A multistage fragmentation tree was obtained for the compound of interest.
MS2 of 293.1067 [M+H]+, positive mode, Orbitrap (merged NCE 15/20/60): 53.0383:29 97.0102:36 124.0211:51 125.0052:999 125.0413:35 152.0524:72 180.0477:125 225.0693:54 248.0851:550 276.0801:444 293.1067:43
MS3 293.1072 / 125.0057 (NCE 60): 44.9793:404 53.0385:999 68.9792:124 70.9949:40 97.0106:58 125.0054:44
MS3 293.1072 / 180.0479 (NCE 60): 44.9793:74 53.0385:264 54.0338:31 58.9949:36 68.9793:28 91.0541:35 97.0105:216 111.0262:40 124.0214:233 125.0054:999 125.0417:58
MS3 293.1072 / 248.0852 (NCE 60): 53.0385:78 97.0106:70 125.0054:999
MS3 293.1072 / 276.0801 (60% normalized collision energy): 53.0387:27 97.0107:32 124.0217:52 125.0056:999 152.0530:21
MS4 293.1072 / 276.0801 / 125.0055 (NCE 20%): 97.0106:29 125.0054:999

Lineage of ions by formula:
C13H17N4O2S+, minus C7H12N4O gives C6H5OS+
C13H17N4O2S+, minus C4H7N3O gives C9H10NOS+
C13H17N4O2S+, minus CH3NO gives C12H14N3OS+
C13H17N4O2S+, minus H3N gives C13H14N3O2S+, minus C7H9N3O gives C6H5OS+
{"formula": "C13H16N4O2S", "smiles": "Cc1csc(C(=O)NC(C)(Cn2cccn2)C(N)=O)c1"}
